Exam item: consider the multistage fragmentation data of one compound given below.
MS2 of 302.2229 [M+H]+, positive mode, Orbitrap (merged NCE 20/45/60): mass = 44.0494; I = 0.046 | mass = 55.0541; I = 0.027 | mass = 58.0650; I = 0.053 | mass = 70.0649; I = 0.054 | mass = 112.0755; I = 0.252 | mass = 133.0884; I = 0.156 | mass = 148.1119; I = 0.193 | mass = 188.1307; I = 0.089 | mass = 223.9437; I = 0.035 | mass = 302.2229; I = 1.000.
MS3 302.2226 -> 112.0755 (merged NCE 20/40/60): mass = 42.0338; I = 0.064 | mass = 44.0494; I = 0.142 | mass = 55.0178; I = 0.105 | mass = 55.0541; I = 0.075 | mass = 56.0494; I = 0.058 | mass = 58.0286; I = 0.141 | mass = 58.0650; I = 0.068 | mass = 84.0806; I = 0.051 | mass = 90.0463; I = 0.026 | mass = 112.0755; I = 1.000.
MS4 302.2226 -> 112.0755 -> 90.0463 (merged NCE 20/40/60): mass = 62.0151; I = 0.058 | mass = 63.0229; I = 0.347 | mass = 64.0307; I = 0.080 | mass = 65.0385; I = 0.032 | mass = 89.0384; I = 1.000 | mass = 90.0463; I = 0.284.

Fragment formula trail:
C18H28N3O+ -(C12H18N2)-> C6H10NO+
Best-fit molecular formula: C18H27N3O. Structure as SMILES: Cc1cccc(N2CCN(CC3CC(=O)N(C)C3)CC2)c1C.
